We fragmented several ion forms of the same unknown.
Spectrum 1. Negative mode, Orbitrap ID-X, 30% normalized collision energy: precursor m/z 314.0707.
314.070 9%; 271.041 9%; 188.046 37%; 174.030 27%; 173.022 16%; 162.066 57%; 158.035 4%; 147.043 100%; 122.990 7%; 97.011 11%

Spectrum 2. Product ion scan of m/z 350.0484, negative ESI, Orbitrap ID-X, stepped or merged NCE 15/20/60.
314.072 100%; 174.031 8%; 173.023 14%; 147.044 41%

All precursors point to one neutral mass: 315.0780 from 314.0707 as [M-H]-; 315.0790 from 350.0484 as [M+Cl]-.
Assigned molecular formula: C14H13N5O2S
Assign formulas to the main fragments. from the [M+Cl]- precursor, 314.072 C14H12N5O2S-
SMILES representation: COc1cc(NC(=O)Cc2cccs2)cc(-n2cnnn2)c1
